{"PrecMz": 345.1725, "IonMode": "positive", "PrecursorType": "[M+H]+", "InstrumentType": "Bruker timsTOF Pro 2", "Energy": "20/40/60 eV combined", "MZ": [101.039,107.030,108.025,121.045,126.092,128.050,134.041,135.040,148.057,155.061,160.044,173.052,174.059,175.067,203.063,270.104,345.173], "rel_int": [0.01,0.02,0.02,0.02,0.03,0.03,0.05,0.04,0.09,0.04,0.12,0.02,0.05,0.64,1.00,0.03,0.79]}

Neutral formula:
C18H21FN4O2
Any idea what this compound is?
5-[(4aS,7aR)-4-methyl-octahydropyrrolo[3,4-b][1,4]oxazine-6-carbonyl]-7-fluoro-2,3-dimethylquinoxaline
Predicted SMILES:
Cc1nc2cc(F)cc(C(=O)N3CC4OCCN(C)C4C3)c2nc1C
